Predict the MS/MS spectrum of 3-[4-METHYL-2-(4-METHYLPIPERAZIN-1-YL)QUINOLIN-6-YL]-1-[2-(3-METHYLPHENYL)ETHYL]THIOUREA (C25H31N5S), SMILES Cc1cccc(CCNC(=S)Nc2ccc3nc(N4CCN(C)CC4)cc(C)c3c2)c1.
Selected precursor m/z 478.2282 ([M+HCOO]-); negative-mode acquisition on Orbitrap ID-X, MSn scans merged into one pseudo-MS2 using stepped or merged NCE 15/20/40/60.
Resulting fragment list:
57.9754 10
170.0848 2
171.0800 24
184.0878 6
196.0878 15
197.0955 46
211.0986 3
255.1611 98
280.1563 9
314.1437 3
432.2219 100
